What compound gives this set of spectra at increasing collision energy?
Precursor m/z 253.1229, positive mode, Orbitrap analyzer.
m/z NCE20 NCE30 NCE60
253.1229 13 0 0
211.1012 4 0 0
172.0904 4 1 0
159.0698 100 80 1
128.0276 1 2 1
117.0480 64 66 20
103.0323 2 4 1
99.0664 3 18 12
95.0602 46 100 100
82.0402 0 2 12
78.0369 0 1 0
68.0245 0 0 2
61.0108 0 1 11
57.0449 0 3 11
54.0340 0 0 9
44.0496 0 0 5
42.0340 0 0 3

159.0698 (C5H11N4S+) rules the low-energy spectrum, and 95.0602 (C5H7N2+) rules the high-energy one.
1. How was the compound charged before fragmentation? [M+H]+
2. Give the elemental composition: C10H16N6S
3. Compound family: Organoheterocyclic compounds > Azoles > Imidazoles
4. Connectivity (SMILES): CN=C(NC#N)NCCSCc1nc[nH]c1C
5. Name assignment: cimetidine
